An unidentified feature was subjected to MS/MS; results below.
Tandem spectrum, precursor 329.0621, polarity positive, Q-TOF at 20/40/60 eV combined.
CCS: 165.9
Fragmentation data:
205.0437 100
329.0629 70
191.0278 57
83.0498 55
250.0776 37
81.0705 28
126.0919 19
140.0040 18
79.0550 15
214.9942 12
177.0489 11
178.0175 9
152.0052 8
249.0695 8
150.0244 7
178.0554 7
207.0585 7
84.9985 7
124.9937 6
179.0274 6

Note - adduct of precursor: [M+H]+
What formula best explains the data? C13H16N2O4S2
What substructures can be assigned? thiophene
Structure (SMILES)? CS(=O)(=O)c1sccc1-c1noc(CCC2CCOC2)n1
